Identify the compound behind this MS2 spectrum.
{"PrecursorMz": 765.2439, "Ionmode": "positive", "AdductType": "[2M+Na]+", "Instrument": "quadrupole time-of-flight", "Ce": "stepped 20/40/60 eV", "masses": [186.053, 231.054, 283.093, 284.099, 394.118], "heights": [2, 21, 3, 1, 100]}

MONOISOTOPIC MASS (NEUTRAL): 371.1281
Can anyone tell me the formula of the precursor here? C38H36F2N6NaO8+
Main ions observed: 394.118 C19H18FN3NaO4+
m/z 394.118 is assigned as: C19H18FN3NaO4+
Formula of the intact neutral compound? C19H18FN3O4
Total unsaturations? 12
Moieties: amide; benzene ring; aryl fluoride
Molecule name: N-[4-(4-ethoxyphenyl)-1,2,5-oxadiazol-3-yl]-2-(2-fluorophenoxy)propanamide
Identify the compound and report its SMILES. c1ccc(F)c(OC(C)C(=O)Nc2nonc2-c2ccc(OCC)cc2)c1
